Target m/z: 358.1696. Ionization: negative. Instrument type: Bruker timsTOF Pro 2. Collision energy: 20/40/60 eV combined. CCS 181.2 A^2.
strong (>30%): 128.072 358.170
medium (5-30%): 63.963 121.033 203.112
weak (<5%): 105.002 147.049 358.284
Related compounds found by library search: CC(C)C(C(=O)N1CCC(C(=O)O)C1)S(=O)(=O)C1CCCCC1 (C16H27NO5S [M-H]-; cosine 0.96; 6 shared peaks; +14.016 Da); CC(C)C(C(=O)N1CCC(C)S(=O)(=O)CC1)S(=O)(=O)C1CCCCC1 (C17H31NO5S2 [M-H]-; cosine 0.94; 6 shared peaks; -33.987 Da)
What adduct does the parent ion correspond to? [M-H]-
Candidate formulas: C17H29NO5S (+0.6 ppm), C13H28F2N3O4P (-4.7 ppm), C12H27ClFN5O4 (+9.2 ppm); 50 CHNOPSFCl formulas within 10 ppm
Which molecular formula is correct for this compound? C17H29NO5S
For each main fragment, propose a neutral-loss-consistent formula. 203.112 C10H19O2S-, 128.072 C6H10NO2-, 121.033 C4H9O2S-
What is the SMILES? C1CCCC(S(=O)(=O)C(C(=O)N2CCC(C)(C(=O)O)C2)C(C)C)C1
